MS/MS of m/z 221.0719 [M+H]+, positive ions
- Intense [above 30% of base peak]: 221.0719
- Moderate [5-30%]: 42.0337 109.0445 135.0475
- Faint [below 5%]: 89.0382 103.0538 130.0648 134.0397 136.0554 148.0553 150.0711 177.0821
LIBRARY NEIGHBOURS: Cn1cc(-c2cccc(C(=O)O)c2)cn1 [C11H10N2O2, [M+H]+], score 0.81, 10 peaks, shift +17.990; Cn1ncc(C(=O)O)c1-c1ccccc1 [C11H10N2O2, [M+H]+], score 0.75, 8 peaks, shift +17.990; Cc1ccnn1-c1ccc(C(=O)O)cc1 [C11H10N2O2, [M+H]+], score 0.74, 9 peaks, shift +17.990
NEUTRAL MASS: 220.0648
FORMULA: C11H9FN2O2
FRAGMENTS: 177.0821 C10H10FN2+, 109.0445 C7H6F+
SMILES: Cn1cc(-c2ccc(F)c(C(=O)O)c2)cn1
INSTRUMENT: Orbitrap ID-X
COLLISION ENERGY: NCE 20/45/60 merged
